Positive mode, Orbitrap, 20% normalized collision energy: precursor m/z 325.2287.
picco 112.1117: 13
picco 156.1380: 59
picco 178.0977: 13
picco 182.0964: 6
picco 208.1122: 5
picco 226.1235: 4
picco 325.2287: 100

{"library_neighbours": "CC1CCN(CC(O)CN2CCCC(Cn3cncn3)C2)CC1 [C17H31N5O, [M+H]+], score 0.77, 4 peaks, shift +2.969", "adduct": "[M+H]+", "neutral_mass": "324.2202", "formula": "C21H28N2O", "precursor_ion": "C21H29N2O+", "fragments": "182.0964 C13H12N+; 156.1380 C9H18NO+; 112.1117 C7H14N+", "rdbe": "9", "groups": "alcohol, tertiary amine, aniline nitrogen, benzene ring", "smiles": "c1ccc(N(CC(O)CN2CCCCCC2)c2ccccc2)cc1"}
